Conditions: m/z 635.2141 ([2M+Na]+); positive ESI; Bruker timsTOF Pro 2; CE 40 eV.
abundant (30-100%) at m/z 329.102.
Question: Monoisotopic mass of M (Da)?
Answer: 306.1128
Question: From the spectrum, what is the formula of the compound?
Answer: C14H15FN4O3
Question: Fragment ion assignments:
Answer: 329.102 C14H15FN4NaO3+
Question: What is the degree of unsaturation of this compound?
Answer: 9
